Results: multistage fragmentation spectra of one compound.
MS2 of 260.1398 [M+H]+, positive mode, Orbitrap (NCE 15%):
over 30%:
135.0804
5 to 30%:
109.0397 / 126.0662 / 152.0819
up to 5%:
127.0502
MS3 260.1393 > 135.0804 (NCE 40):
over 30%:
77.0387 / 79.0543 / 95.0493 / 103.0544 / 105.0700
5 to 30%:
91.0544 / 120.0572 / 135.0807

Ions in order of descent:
C14H18N3O2+ -(C5H7N3O)-> C9H11O+
Question: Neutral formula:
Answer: C14H17N3O2
Question: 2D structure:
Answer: COc1ccc(C(C)NC(=O)c2ccn(C)n2)cc1
